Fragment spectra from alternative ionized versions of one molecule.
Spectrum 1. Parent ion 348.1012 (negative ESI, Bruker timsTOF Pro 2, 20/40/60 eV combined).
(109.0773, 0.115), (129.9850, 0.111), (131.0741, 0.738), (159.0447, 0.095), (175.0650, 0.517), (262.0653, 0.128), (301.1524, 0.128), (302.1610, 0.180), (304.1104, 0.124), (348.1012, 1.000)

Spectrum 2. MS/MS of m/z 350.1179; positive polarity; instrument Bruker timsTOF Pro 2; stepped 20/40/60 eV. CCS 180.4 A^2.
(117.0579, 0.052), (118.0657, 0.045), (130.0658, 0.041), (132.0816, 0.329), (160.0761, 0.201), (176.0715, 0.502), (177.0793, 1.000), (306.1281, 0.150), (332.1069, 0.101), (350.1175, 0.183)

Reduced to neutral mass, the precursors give 349.1085 from 348.1012 as [M-H]-; 349.1106 from 350.1179 as [M+H]+.
- MolecularFormula: C16H19N3O4S
- Which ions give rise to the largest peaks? from the [M-H]- precursor, 304.1104 C15H18N3O2S-; 262.0653 C12H12N3O2S-; 175.0650 C10H9NO2-; 131.0741 C9H9N-; 109.0773 C6H9N2-
- Identify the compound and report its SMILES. CC(C)n1cnc(S(=O)(=O)N2CCCc3cc(C(=O)O)ccc32)c1
